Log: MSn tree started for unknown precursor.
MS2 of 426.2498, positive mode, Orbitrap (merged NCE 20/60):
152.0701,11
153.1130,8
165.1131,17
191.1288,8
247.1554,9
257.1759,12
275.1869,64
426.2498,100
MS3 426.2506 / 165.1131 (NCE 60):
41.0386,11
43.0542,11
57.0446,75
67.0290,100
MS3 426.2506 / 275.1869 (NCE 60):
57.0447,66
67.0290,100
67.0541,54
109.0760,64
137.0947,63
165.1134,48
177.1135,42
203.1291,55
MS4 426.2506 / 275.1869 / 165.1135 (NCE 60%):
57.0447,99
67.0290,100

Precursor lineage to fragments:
C23H32N5O3+, minus C15H19NO3 gives C8H13N4+
C23H32N5O3+, minus C8H9NO2 gives C15H23N4O+, minus C7H10O gives C8H13N4+
- Name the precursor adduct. [M+H]+
- Formula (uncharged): C23H31N5O3
- Molecular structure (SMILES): CCCNc1cc(N2CCC(CCC(=O)Nc3ccc4c(c3)OCCO4)CC2)ncn1
